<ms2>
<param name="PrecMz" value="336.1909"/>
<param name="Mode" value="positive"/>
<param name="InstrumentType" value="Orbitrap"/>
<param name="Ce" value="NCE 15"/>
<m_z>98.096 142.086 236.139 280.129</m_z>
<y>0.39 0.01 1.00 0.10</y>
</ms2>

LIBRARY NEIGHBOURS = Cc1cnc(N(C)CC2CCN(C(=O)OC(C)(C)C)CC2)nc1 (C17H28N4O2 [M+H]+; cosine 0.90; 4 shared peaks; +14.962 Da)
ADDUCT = [M+H]+
CANDIDATE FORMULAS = C17H25N3O4 (-2.6 ppm), C16H28F2NO2P (+3.1 ppm), C15H24F3N3O2 (+4.7 ppm); 13 CHNOPSFCl formulas within 5 ppm
FORMULA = C17H25N3O4
NEUTRAL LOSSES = C4H8 (butene) to 280.129; C5H8O2 (a Boc group, as isobutene + CO2) to 236.139
SMILES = c1cnc(OCC2CCCN(C(=O)OC(C)(C)C)C2)cc1C(N)=O
